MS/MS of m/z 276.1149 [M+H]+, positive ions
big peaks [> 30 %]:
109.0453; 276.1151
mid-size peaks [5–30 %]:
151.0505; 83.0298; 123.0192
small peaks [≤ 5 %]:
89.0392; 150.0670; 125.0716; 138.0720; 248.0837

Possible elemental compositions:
C14H14FN3O2 (+2.2 ppm), C12H19FNO3P (-3.8 ppm), C14H17N3OS (-5.9 ppm); 22 CHNOPSFCl formulas within 10 ppm
Determine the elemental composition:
C14H14FN3O2
Fragment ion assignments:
151.0505 C7H7N2O2+, 123.0192 C5H3N2O2+, 109.0453 C7H6F+
Identify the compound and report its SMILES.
O=C(NCc1ccc(F)cc1)c1cnn2c1OCCC2
Which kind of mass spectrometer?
Bruker timsTOF Pro 2
Collision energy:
stepped 20/40/60 eV
Collision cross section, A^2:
164.4
